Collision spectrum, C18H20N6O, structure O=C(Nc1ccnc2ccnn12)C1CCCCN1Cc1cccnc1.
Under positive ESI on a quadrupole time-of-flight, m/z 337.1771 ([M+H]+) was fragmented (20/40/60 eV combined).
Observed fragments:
mz = [92.0500,135.0670,175.1235]
intensity = [29,7,100]
